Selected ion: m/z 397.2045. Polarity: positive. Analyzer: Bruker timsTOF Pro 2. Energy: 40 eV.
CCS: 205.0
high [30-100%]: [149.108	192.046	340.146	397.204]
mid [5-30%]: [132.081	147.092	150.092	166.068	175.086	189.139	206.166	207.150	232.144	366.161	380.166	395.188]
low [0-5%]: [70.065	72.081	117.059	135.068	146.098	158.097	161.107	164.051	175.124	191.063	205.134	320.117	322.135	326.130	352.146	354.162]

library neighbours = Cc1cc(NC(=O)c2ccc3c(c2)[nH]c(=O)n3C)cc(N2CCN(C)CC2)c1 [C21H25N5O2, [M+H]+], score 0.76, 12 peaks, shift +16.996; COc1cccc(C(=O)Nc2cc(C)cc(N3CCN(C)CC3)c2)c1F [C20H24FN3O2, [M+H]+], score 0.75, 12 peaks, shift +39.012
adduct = [M+H]+
formula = C22H25FN4O2
fragments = 340.146 C19H19FN3O2+, 192.046 C10H7FNO2+, 166.068 C9H9FNO+
smiles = Cc1cc(NC(=O)c2cc3c(cc2F)NC(=O)CC3)cc(N2CCN(C)CC2)c1
